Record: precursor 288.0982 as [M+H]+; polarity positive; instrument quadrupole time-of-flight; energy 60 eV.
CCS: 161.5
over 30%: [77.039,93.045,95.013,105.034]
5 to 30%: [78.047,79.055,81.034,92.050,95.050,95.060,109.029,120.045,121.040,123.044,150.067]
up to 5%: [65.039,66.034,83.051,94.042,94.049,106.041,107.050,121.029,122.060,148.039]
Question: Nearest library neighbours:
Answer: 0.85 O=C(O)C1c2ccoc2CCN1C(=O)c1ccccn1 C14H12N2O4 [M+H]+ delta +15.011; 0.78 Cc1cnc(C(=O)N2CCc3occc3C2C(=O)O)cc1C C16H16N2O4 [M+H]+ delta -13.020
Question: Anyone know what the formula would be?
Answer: C14H13N3O4
Question: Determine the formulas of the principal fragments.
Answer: 121.040 C6H5N2O+, 109.029 C6H5O2+, 105.034 C7H5O+, 95.050 C6H7O+, 95.013 C5H3O2+, 93.045 C5H5N2+, 81.034 C5H5O+, 77.039 C6H5+
Question: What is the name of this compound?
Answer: 5-(6-methylpyridazine-3-carbonyl)-4H,5H,6H,7H-furo[3,2-c]pyridine-4-carboxylic acid
Question: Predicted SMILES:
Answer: Cc1ccc(C(=O)N2CCc3occc3C2C(=O)O)nn1
